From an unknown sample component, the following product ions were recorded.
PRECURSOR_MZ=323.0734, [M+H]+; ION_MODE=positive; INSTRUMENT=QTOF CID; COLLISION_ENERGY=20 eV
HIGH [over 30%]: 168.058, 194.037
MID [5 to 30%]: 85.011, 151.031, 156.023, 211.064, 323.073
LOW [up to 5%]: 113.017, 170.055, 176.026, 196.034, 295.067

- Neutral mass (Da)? 322.0655
- Formula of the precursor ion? C14H16ClN4OS+
- Product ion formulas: 211.064 C10H12ClN2O+; 194.037 C10H9ClNO+; 168.058 C9H11ClN+; 156.023 C5H6N3OS+; 151.031 C9H8Cl+; 113.017 C4H5N2S+
- Fragment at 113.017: C4H5N2S+
- Going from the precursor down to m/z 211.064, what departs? C4H4N2S
- Which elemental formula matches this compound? C14H15ClN4OS
- Rings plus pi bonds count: 9
- Which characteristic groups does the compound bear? urea, benzene ring, aryl chloride
- Identify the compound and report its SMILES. c1(C(C)NC(=O)N2CCc3cc(Cl)ccc3C2)csnn1
